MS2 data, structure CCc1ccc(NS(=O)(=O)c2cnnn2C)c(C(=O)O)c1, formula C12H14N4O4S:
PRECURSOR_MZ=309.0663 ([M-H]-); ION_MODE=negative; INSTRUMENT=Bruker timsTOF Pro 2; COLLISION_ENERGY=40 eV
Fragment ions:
• mz:120.0814 ab:1.00 C8H10N-
• mz:119.0735 ab:0.05
• mz:164.0712 ab:0.05 C9H10NO2-
• mz:158.0846 ab:0.04
• mz:149.0301 ab:0.04
• mz:163.0634 ab:0.04
• mz:171.0923 ab:0.03
• mz:143.0611 ab:0.03
• mz:221.0386 ab:0.02
CCS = 164.9
